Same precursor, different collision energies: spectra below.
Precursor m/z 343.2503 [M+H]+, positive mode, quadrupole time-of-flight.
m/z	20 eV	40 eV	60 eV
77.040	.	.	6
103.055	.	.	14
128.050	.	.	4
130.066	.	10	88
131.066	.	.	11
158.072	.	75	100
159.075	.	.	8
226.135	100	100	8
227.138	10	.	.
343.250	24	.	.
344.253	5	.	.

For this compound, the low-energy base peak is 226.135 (C14H16N3+) and the high-energy base peak is 158.072 (C9H8N3+).
fragments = 226.135 C14H16N3+, 158.072 C9H8N3+, 130.066 C9H8N+
formula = C20H30N4O
smiles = CC(C)C(CCO)NCc1cn(C2CCCC2)nc1-c1ccccn1
